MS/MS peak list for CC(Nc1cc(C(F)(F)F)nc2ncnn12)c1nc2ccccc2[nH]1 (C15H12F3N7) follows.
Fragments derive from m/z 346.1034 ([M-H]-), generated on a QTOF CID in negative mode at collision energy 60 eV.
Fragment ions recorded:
[83.037, 15], [93.020, 5], [132.031, 100] C5H2N5-, [134.016, 9], [154.022, 9] C6H2F2N3-, [155.017, 3], [160.012, 11], [162.022, 4] C6HFN5-, [175.024, 7], [182.028, 2] C6H2F2N5-, [202.035, 71] C6H3F3N5-
CCS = 178.1
